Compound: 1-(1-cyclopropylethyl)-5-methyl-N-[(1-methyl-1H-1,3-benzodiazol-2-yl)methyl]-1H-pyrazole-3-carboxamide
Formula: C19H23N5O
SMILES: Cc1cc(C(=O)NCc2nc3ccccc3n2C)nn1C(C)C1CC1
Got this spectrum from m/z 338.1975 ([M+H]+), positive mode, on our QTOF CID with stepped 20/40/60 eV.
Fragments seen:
          mz     Relative   annotation
======================================
    338.1983          100   C19H24N5O+
    270.1357           22   C14H16N5O+
    177.1030            3   C10H13N2O+
    162.1032            3     C9H12N3+
    145.0766           65      C9H9N2+
    109.0402            9     C5H5N2O+
Ion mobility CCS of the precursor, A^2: 190.1
